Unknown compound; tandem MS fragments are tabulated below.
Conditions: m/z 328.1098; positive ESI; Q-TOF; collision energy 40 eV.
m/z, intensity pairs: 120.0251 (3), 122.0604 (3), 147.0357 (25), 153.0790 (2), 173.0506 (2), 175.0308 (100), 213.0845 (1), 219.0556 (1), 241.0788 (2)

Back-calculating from [M+H]+, 328.1098 - 1.0073 yields a neutral mass of 327.1025 Da.
Taking C17H14FN3O3 from the 58 candidates at 10 ppm (+1.8 ppm error, RDBE 12).
Assigned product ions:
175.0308 C9H4FN2O+, loss of C8H11NO2
147.0357 C8H4FN2+, loss of C9H11NO3
Record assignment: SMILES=C1C(c2ccco2)OCCN1C(=O)c1cc2nccnc2cc1F; formula=C17H14FN3O3
